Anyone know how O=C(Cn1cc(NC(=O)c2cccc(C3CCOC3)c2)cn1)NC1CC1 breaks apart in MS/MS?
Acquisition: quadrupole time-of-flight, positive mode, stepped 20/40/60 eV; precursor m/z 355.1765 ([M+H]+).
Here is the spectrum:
picco 355.177 int. 100;
picco 270.124 int. 53;
picco 242.129 int. 19;
picco 175.076 int. 75;
picco 173.060 int. 23;
picco 145.065 int. 25;
picco 119.050 int. 19;
picco 91.055 int. 20
Ion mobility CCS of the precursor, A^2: 199.6
